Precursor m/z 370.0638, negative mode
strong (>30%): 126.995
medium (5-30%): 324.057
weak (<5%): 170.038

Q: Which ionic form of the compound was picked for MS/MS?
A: [M+HCOO]-
Q: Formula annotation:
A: C14H16ClN3O2S
Q: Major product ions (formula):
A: 324.057 C14H15ClN3O2S-; 170.038 C8H9ClNO-; 126.995 C6H4ClO-
Q: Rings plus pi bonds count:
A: 8
Q: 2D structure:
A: c1(Cl)ccc(OCCNC(=O)NCc2scnc2C)cc1
Q: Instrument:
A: Bruker timsTOF Pro 2
Q: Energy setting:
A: 20 eV
Q: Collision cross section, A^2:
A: 189.5
